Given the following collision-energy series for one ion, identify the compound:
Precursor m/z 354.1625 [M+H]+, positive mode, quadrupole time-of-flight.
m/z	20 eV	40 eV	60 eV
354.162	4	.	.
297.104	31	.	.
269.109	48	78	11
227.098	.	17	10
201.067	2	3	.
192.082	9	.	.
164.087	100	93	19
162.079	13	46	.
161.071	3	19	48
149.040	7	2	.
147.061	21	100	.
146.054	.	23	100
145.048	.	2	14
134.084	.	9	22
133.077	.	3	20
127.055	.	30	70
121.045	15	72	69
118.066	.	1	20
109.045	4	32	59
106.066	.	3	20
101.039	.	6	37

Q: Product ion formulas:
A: 297.104 C17H14FN2O2+; 269.109 C16H14FN2O+; 227.098 C14H12FN2+; 164.087 C10H11FN+; 162.079 C9H10N2O+; 161.071 C9H9N2O+; 134.084 C8H10N2+; 121.045 C8H6F+
Q: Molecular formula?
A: C20H20FN3O2
Q: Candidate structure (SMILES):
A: O=C1CCc2ccc(NC(C(=O)NC3CC3)c3ccc(F)cc3)cc2N1
